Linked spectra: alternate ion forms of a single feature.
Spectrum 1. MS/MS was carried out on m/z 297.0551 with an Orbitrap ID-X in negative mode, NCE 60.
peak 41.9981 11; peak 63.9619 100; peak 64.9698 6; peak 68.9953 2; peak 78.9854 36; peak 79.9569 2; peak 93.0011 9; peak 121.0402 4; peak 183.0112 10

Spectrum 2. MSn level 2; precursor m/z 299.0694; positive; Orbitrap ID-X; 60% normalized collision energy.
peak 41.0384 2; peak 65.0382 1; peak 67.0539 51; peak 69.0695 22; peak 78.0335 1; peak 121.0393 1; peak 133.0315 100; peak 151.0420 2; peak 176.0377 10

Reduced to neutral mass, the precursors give 298.0624 from 297.0551 as [M-H]-, 298.0621 from 299.0694 as [M+H]+.
Suggest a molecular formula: C12H14N2O5S
Which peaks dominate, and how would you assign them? from the [M+H]+ precursor, 176.0377 C6H10NO3S+, 133.0315 C5H9O2S+, 69.0695 C5H9+, 67.0539 C5H7+
Translate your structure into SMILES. O=C(NC1CCCS(=O)(=O)C1)c1ccc(C(=O)O)nc1
